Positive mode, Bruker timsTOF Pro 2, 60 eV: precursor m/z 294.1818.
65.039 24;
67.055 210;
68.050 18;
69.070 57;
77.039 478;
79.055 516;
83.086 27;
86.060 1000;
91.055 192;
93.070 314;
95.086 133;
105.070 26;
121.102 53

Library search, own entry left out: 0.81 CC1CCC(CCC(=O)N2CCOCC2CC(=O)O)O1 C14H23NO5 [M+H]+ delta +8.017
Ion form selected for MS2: [M+H]+
Which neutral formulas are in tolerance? C8H23N9OS (-0.4 ppm), C12H24FN3O4 (-1.9 ppm), C15H23N3O3 (+2.0 ppm), C9H24N7O2P (+5.5 ppm); 13 CHNOPSFCl formulas within 10 ppm
Neutral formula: C15H23N3O3
Note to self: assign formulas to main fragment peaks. 93.070 C7H9+; 86.060 C4H8NO+; 79.055 C6H7+; 77.039 C6H5+; 67.055 C5H7+
Annotated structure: O=C(CCC1CCCCC1)N1CCOCC1c1ncon1
